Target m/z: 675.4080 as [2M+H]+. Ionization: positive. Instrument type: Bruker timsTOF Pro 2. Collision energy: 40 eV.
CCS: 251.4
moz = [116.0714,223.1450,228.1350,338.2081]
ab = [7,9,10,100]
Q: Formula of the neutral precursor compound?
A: C17H27N3O4
Q: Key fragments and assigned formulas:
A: 338.2081 C17H28N3O4+, 228.1350 C10H18N3O3+, 223.1450 C12H19N2O2+, 116.0714 C5H10NO2+
Q: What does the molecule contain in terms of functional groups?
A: carboxylic acid; amide; urea; pyrrolidine
Q: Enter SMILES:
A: O=C(O)C1CCN(C(=O)NC2CCN(C(=O)C3CCCCC3)C2)C1
